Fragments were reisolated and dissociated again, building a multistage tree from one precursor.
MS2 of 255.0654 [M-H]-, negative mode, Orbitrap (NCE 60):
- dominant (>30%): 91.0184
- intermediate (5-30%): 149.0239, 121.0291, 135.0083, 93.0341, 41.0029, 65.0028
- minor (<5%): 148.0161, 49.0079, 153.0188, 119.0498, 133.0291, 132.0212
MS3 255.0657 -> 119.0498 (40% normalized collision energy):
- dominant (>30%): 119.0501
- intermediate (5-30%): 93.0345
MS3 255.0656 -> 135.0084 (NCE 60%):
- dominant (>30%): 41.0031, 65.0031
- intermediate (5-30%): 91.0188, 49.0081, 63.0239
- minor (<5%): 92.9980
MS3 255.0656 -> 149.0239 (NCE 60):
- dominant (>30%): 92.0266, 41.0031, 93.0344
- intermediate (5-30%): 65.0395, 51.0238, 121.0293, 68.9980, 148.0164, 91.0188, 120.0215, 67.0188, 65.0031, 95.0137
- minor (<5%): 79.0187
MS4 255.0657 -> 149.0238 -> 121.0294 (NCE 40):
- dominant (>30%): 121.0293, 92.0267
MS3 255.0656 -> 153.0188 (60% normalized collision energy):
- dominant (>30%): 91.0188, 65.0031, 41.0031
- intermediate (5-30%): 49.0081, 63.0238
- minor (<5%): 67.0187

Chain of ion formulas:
C15H11O4- -(C7H4O3)-> C8H7O-
C15H11O4- -(C8H8O)-> C7H3O3-
C15H11O4- -(C7H6O)-> C8H5O3- -(CO)-> C7H5O2-
1. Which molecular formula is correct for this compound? C15H12O4
2. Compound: dihydrodaidzein
3. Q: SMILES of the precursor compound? O=C1c2ccc(O)cc2OCC1c1ccc(O)cc1
